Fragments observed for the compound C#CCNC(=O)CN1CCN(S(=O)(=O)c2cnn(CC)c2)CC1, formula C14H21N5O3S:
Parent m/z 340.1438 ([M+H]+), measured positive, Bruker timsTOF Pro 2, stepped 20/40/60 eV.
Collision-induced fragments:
70.066 42 C4H8N+
81.045 46 C4H5N2+
82.053 20 C4H6N2+
83.061 29 C4H7N2+
85.076 25 C4H9N2+
97.076 309 C5H9N2+
99.092 189 C5H11N2+
109.077 191 C6H9N2+
159.023 133
257.107 999 C10H17N4O2S+
259.104 70
340.145 479 C14H22N5O3S+
